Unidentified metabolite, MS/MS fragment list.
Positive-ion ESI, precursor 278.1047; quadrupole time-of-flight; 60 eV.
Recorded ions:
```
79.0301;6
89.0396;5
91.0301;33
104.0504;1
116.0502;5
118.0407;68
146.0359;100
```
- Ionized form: [M+H]+
- What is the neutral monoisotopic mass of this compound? 277.0964
- Which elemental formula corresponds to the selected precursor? C15H12N5O+
- Which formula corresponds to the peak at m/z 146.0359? C7H4N3O+
- Chemical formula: C15H11N5O
- Structure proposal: O=C(Nc1ccc2[nH]ccc2c1)c1cnn2cccnc12
